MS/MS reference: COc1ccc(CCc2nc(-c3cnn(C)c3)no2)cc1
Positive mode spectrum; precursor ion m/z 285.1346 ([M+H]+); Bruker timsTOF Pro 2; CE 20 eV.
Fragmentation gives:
**tall (30-100%)** 121.0651 [C8H9O+] 123.0668 [C5H7N4+] 285.1352 [C15H17N4O2+]
**medium (5-30%)** 135.0808 [C9H11O+]
**short (0-5%)** 178.0868
CCS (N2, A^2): 174.8
